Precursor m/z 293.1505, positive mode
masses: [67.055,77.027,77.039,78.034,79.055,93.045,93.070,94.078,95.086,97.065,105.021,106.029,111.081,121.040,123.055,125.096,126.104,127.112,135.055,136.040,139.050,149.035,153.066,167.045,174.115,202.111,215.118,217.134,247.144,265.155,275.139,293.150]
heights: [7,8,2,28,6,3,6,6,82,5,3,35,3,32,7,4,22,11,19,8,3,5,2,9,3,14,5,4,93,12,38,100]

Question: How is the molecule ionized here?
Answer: [M+H]+
Question: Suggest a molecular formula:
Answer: C15H20N2O4
Question: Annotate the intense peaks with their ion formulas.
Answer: 275.139 C15H19N2O3+, 247.144 C14H19N2O2+, 121.040 C6H5N2O+, 106.029 C6H4NO+, 95.086 C7H11+
Question: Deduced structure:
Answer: C(=O)(NC1(COC)CCCCC1)c1ccnc(C(=O)O)c1
Question: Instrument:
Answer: Bruker timsTOF Pro 2
Question: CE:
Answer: 20/40/60 eV combined
Question: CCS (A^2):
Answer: 175.9
